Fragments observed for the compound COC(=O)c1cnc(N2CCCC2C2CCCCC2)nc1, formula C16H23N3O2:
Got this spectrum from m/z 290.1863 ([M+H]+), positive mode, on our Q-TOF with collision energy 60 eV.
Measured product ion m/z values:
     mass Rel. Int.
   67.054        34
   79.054        24
   81.070        29
   82.029        17
   84.045        17
   94.040        35
   95.086        31
  107.024        34
  122.035        39
  134.035        48
  137.035        40
  166.062       100
CCS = 172.4
